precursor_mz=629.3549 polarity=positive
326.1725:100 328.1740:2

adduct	[2M+Na]+
neutral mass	303.1834
formula	C18H25NO3
fragments	326.1725 C18H25NNaO3+
instrument	Bruker timsTOF Pro 2
collision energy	60 eV
ccs	255.2
